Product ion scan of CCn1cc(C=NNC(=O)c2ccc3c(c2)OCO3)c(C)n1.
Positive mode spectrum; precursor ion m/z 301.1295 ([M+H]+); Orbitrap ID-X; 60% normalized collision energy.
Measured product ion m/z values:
```text
54.0339; 2
56.0496; 27
65.0387; 14 = C5H5+
81.0449; 3 = C4H5N2+
83.0606; 10 = C4H7N2+
93.0338; 4 = C6H5O+
95.0494; 6 = C6H7O+
108.0560; 22 = C5H6N3+
109.0288; 2 = C6H5O2+
111.0445; 8
111.0921; 21 = C6H11N2+
121.0289; 10 = C7H5O2+
123.0445; 7 = C7H7O2+
136.0876; 8 = C7H10N3+
139.0396; 7
148.0399; 3 = C8H6NO2+
149.0240; 100 = C8H5O3+
149.0348; 13 = C7H5N2O2+
164.0350; 3 = C8H6NO3+
```
